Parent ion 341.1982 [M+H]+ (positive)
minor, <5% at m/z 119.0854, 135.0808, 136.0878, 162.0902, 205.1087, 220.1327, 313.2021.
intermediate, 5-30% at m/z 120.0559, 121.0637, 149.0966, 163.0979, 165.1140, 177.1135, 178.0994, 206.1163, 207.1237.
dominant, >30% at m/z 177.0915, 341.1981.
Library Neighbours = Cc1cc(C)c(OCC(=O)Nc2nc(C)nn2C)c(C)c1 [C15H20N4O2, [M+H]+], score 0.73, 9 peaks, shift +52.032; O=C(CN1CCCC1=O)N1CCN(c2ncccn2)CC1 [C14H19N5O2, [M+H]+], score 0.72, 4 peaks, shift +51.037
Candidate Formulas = C17H29N2O3P (-1.9 ppm), C19H24N4O2 (+2.9 ppm), C14H30FN2O4P (-5.3 ppm); 36 CHNOPSFCl formulas within 10 ppm
Formula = C19H24N4O2
Fragments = 207.1237 C10H15N4O+, 206.1163 C12H16NO2+, 177.1135 C9H13N4+, 177.0915 C11H13O2+, 165.1140 C8H13N4+, 149.0966 C10H13O+, 121.0637 C8H9O+, 120.0559 C6H6N3+
Groups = amide; benzene ring; piperazine
Smiles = Cc1cc(C)c(OCC(=O)N2CCN(c3cnccn3)CC2)c(C)c1
Instrument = Bruker timsTOF Pro 2
Collision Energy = 20 eV
Ccs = 186.3
